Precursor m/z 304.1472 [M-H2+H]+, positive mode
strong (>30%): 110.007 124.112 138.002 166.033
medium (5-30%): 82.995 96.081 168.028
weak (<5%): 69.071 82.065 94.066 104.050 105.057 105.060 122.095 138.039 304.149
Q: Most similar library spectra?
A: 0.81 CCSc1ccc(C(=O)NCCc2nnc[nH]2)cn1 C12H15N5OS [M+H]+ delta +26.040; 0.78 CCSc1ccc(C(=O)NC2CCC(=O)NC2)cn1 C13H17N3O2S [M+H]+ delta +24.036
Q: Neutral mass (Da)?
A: 305.1562
Q: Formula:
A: C16H23N3OS
Q: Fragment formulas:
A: 166.033 C8H8NOS+, 138.002 C6H4NOS+, 124.112 C8H14N+, 110.007 C5H4NS+, 96.081 C6H10N+
Q: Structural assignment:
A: n1cc(C(=O)NC2CCN3CCCCC23)ccc1SCC
Q: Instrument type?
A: Bruker timsTOF Pro 2
Q: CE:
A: 20/40/60 eV combined
